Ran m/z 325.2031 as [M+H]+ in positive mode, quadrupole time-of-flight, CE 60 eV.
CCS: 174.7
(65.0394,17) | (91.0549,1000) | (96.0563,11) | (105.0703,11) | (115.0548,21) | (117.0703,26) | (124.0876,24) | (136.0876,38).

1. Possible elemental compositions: C11H26ClFN8 (+1.6 ppm), C19H24N4O (+2.5 ppm), C9H25FN10S (-3.1 ppm), C16H34ClO2P (-8.2 ppm); 24 CHNOPSFCl formulas within 10 ppm
2. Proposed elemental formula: C19H24N4O
3. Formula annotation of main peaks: 136.0876 C7H10N3+; 91.0549 C7H7+
4. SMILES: O=C(NCCc1nncn1C1CC1)C1(Cc2ccccc2)CCC1
